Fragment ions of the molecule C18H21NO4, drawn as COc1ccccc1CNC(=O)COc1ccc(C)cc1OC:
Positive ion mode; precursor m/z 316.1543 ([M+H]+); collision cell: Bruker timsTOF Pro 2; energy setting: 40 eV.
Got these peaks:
91.055|1000 = C7H7+ / 93.070|122 = C7H9+ / 121.065|481 = C8H9O+ / 136.053|124 = C8H8O2+ / 151.076|63 = C9H11O2+
